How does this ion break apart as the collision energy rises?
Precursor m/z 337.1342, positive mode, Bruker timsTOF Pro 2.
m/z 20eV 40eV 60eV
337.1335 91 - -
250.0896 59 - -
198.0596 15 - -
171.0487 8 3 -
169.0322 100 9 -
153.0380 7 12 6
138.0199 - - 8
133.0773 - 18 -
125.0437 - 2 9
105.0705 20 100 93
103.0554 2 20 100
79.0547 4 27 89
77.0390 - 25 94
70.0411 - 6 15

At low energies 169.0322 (C8H9O2S+) dominates the spectrum; 103.0554 (C8H7+) does so at high energies.
Question: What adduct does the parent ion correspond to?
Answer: [M+H]+
Question: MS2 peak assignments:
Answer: 250.0896 C13H16NO2S+, 198.0596 C9H12NO2S+, 169.0322 C8H9O2S+, 153.0380 C8H9OS+, 105.0705 C8H9+, 103.0554 C8H7+, 79.0547 C6H7+, 77.0390 C6H5+
Question: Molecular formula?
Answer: C15H20N4O3S
Question: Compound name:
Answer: 1-(4-ethylbenzenesulfonyl)-3-[(1H-1,2,3-triazol-1-yl)methyl]pyrrolidin-3-ol
Question: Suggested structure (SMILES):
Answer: CCc1ccc(S(=O)(=O)N2CCC(O)(Cn3ccnn3)C2)cc1
